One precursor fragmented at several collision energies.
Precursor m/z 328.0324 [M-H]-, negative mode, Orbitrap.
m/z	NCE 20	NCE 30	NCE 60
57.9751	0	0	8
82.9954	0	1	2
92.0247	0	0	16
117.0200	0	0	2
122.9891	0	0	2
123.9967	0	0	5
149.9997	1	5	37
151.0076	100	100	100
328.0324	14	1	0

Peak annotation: 149.9997 C5H2N4S-. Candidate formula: C14H11N5OS2. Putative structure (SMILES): S(Cc1nc(-c2cccs2)oc1C)c1ncnc2nc[nH]c12.
